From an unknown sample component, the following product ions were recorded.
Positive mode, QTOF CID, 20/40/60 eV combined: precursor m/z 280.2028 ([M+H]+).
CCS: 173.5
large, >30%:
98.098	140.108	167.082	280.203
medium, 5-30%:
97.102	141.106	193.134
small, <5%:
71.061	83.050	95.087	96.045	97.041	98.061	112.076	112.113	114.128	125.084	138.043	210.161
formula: C15H25N3O2
name: 2,2,4-trimethyl-N-[(2-propyl-1,3-oxazol-5-yl)methyl]pyrrolidine-1-carboxamide
smiles: CCCc1ncc(CNC(=O)N2CC(C)CC2(C)C)o1
